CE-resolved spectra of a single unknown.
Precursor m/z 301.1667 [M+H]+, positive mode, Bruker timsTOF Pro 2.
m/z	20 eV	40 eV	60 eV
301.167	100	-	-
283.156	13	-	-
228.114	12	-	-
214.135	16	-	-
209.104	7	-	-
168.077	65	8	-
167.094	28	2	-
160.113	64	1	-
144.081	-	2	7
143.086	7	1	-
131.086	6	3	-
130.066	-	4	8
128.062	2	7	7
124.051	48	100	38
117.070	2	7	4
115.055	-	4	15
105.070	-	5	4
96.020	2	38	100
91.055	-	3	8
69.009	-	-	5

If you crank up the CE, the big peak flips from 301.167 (C16H21N4O2+) to 96.020 (C3H2N3O+).
Q: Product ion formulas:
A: 283.156 C16H19N4O+; 168.077 C7H10N3O2+; 167.094 C7H11N4O+; 160.113 C11H14N+; 124.051 C5H6N3O+; 115.055 C9H7+; 96.020 C3H2N3O+
Q: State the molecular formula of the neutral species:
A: C16H20N4O2
Q: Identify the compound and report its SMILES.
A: CCn1ncc(C(=O)N2CCOC(c3ccccc3C)C2)n1
